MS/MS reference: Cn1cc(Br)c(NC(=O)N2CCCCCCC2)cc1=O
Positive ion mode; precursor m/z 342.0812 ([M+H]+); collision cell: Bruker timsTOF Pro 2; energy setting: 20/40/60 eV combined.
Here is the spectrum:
strong (>30%): 228.961 [C7H6BrN2O2+] 342.082 [C14H21BrN3O2+]
medium (5-30%): 112.113 [C7H14N+] 114.128 [C7H16N+] 122.048 [C6H6N2O+] 140.107 [C8H14NO+] 203.965
weak (<5%): 121.040 [C6H5N2O+] 150.043 [C7H6N2O2+]
Ion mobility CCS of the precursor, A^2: 171.8
